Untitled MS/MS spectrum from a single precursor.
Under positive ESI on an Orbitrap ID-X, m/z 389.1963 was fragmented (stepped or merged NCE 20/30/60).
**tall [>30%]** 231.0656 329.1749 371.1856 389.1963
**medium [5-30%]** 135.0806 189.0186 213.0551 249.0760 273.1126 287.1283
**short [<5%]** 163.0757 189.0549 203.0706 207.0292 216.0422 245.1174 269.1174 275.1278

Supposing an [M+H]+ ion, M works out to 389.1963 - 1.0073 = 388.1890 Da.
Candidates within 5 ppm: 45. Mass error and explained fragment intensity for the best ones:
C22H28O6 +1.1 ppm, 100%
C10H29ClN10O2S +1.6 ppm, 90%
C20H30F2O3S +1.7 ppm, 96%
best_formula=C22H28O6 ppm_error=+1.1 rdbe=9
Which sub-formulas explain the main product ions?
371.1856 C22H27O5+, loss of water (H2O)
329.1749 C20H25O4+, loss of acetic acid (C2H4O2)
287.1283 C17H19O4+, loss of C5H10O2
249.0760 C13H13O5+, loss of C9H16O
231.0656 C13H11O4+, loss of C9H18O2
Fragment-to-structure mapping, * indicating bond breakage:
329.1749 *C(CCC)c1c2c(c(O)c3c1OC(C)C(C)C3=O)C=CC(C)(C)O2
So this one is Isoapetalic acid, C22H28O6, with SMILES CCCC(CC(=O)O)c1c2c(c(O)c3c1OC(C)C(C)C3=O)C=CC(C)(C)O2.
Most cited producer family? Calophyllaceae
